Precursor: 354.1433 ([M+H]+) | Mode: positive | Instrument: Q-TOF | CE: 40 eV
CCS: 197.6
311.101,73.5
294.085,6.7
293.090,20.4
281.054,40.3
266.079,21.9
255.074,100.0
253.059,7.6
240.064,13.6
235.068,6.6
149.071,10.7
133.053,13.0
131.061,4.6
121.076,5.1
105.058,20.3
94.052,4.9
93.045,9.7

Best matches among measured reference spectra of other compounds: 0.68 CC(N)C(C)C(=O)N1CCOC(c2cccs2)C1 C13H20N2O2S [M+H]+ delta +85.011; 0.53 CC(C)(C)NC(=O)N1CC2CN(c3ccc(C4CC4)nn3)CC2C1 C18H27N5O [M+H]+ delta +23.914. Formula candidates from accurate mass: C17H18F3N3O2 (+2.6 ppm), C12H24F4NO4P (-5.3 ppm), C22H18F3N (-8.8 ppm); 66 CHNOPSFCl formulas within 10 ppm. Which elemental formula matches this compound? C17H18F3N3O2. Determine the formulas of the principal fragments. 311.101 C15H14F3N2O2+, 293.090 C15H12F3N2O+, 281.054 C13H8F3N2O2+, 255.074 C12H10F3N2O+, 253.059 C12H8F3N2O+, 240.064 C12H9F3NO+, 149.071 C8H9N2O+, 93.045 C5H5N2+. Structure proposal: CC(N)C(C)C(=O)Nc1ccc(Oc2ccc(C(F)(F)F)cc2)nc1.
